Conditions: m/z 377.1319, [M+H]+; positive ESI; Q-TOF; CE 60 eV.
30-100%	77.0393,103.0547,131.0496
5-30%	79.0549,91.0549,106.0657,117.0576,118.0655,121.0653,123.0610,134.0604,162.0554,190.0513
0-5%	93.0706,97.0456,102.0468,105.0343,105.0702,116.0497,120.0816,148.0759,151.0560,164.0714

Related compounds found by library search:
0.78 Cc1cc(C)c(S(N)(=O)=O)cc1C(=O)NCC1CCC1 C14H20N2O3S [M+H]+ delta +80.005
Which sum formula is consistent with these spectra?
C19H18F2N2O4
Elemental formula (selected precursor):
C19H19F2N2O4+
Detected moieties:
amide; carbamate; benzene ring
Suggested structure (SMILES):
c1(N2CCOC2=O)cccc(C(=O)NC(C)c2ccccc2OC(F)F)c1
